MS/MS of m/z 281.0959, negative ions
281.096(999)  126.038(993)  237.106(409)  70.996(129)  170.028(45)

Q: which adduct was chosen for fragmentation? [M-H]-
Neutral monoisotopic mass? 282.1038
Proposed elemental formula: C13H18N2O3S
Major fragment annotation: 237.106 C12H17N2OS-, 126.038 C6H8NS-
Inferred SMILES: CCc1nc(C)c(C(=O)N2CCC(C)(C(=O)O)C2)s1
Which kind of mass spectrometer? Orbitrap ID-X
Which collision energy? NCE 20
